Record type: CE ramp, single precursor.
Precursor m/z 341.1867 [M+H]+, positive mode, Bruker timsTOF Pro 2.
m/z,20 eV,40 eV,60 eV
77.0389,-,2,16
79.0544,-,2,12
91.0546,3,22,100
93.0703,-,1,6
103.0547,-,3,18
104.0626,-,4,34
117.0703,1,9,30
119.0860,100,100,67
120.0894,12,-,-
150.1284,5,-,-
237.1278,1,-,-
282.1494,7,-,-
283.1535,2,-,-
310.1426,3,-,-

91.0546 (C7H7+) becomes the base peak at high energy, while 119.0860 (C9H11+) holds that role at low energy.
{"fragments": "119.0860 C9H11+, 117.0703 C9H9+, 104.0626 C8H8+, 103.0547 C8H7+, 91.0546 C7H7+, 79.0544 C6H7+, 77.0389 C6H5+", "formula": "C20H24N2O3", "smiles": "CCc1ccc(CN(C)C(=O)CNC(=O)COc2ccccc2)cc1", "name": "N-({[(4-ethylphenyl)methyl](methyl)carbamoyl}methyl)-2-phenoxyacetamide"}
